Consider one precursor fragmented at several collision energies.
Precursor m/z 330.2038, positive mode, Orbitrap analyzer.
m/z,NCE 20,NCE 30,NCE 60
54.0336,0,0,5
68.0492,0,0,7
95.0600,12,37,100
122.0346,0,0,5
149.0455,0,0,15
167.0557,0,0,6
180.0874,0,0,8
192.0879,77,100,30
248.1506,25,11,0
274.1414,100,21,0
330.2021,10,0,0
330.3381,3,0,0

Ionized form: [M+H]+. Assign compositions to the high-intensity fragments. 274.1414 C12H16N7O+; 248.1506 C12H18N5O+; 192.0879 C8H10N5O+. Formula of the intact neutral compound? C16H23N7O. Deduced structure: COc1nc(N(C)Cc2cnn(C)c2)nc2c1cnn2C(C)(C)C.
